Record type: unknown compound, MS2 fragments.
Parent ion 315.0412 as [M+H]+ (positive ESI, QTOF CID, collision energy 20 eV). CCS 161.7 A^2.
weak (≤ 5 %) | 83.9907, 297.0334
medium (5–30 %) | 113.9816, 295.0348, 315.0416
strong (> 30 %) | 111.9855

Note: [M+H]+ assumed; M = 315.0412 - 1.0073 = 314.0339 Da.
Taking C13H9F3N2O2S from the 89 candidates at 10 ppm (+0.8 ppm error, RDBE 9).
Diagnostic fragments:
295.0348 C13H9F2N2O2S+, loss of hydrogen fluoride (FH)
111.9855 C4H2NOS+, loss of C9H8F3NO
Substructures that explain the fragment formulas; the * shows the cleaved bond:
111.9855 *C(=O)c1cscn1
All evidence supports C13H9F3N2O2S with the connectivity O=C(c1cscn1)N1CCOc2ccc(C(F)(F)F)cc21.
